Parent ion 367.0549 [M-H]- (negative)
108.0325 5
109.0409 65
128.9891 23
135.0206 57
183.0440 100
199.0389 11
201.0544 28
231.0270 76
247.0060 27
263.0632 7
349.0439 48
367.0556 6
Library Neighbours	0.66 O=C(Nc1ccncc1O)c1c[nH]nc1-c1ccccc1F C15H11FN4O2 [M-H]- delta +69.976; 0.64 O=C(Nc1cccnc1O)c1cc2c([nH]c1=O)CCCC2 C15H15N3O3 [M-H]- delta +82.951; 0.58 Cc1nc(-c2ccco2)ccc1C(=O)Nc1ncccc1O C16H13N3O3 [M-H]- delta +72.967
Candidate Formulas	C14H16N4O4S2 (+2.4 ppm), C21H17ClO2S (-4.4 ppm), C18H13F4O2P (+8.8 ppm); 175 CHNOPSFCl formulas within 10 ppm
Formula	C14H16N4O4S2
Smiles	O=C(Nc1cnccc1O)c1cc(S(=O)(=O)N2CCSCC2)c[nH]1
Instrument	Bruker timsTOF Pro 2
Collision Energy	40 eV
Ccs	184.4
